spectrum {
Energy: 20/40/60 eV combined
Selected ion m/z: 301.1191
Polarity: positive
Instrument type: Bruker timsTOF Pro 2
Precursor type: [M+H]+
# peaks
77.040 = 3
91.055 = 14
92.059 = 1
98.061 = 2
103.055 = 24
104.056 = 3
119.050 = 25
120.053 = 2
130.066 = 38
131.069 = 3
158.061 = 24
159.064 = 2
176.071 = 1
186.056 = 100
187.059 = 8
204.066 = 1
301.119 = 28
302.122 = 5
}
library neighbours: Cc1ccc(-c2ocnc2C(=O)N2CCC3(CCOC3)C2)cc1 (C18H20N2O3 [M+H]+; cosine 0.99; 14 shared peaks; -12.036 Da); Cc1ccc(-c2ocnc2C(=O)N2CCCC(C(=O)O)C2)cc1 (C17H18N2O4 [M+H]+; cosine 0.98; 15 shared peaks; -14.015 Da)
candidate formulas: C17H12N6 (-1.7 ppm), C13H23ClF2OS (-2.7 ppm), C16H16N2O4 (+2.7 ppm); 41 CHNOPSFCl formulas within 10 ppm
formula: C16H16N2O4
diagnostic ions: 77.040 = phenyl
smiles: Cc1ccc(-c2ocnc2C(=O)N2CCC(C(=O)O)C2)cc1
